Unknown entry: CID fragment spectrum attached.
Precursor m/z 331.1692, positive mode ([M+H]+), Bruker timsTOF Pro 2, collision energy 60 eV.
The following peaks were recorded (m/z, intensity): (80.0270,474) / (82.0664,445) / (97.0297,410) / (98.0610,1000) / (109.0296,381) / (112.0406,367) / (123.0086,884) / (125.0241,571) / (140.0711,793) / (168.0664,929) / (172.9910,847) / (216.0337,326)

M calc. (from [M+H]+): 331.1692 - 1.0073 = 330.1619 Da
Searched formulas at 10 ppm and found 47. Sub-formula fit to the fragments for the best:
C14H24FN4O2P -0.5 ppm, 80%
C13H20F2N6O2 +1.0 ppm, 69%
C15H24ClFN4O -1.0 ppm, 65%
C15H26N2O4S +1.8 ppm, 100%
C15H23FN2O5 +8.6 ppm, 84%
The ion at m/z 172.9910 discriminates the candidates: C15H26N2O4S gives C6H5O4S+, while C15H23FN2O5 offers no subformula.
The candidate C15H26N2O4S wins on explained fragment intensity; error +1.8 ppm, RDBE 4.
Product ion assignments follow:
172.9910 C6H5O4S+, loss of C9H22N2
109.0296 C6H5O2+, loss of C9H22N2O2S
98.0610 C5H8NO+, loss of C10H19NO3S
82.0664 C5H8N+, loss of C10H19NO4S
80.0270 C5H4O+, loss of C10H23N2O3S
Fragment-to-structure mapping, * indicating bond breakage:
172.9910 *C(=O)c1cc(S(*)(=O)=O)c(C)o1
109.0296 *C(=O)c1cc(*)c(C)o1
98.0610 *C(=O)N(CC)C(*)C
82.0664 *N(*)C(C)C(C)C
Spectrum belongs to 4-(dimethylsulfamoyl)-N-ethyl-5-methyl-N-(3-methylbutan-2-yl)furan-2-carboxamide (C15H26N2O4S); structure given as CCN(C(=O)c1cc(S(=O)(=O)N(C)C)c(C)o1)C(C)C(C)C.
